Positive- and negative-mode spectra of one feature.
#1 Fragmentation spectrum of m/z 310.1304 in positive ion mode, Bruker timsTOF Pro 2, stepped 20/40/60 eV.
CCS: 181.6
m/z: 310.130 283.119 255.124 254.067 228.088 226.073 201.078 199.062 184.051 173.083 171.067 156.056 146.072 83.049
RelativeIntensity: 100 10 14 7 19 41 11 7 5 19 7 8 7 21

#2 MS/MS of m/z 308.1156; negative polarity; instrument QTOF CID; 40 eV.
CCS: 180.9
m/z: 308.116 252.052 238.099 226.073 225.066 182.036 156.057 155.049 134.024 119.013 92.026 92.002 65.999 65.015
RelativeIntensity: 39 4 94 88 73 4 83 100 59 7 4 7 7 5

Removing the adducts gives 309.1231 from 310.1304 as [M+H]+, 309.1229 from 308.1156 as [M-H]-.
What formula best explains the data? C16H15N5O2. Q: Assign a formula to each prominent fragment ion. from the [M+H]+ precursor, 254.067 C12H8N5O2+, 228.088 C11H10N5O+, 226.073 C11H8N5O+, 83.049 C5H7O+. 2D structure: C(=O)(Nc1ccc(-n2ncc3c(=O)[nH]cnc32)cc1)C1CC1C. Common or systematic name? 2-methyl-N-(4-{4-oxo-1H,4H,5H-pyrazolo[3,4-d]pyrimidin-1-yl}phenyl)cyclopropane-1-carboxamide.
